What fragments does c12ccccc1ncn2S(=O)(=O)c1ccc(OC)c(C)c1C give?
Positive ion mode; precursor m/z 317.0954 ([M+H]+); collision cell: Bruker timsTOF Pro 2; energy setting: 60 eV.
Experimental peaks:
65.039 75
77.039 961 C6H5+
79.055 670
91.055 999 C7H7+
103.055 414 C8H7+
105.034 330
105.070 555 C8H9+
107.086 21 C8H11+
115.055 202 C9H7+
119.049 136 C8H7O+
120.057 160 C8H8O+
151.076 22
